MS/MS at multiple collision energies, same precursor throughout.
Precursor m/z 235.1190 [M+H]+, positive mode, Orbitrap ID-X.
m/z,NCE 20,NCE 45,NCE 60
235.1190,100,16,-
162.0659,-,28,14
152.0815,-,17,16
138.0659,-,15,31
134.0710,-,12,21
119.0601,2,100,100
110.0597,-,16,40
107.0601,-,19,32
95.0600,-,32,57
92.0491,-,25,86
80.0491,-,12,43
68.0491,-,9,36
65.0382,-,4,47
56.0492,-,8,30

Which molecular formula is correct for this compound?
C11H14N4O2
Translate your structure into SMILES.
CCc1nccn1-c1c(C(=O)O)c(C)nn1C
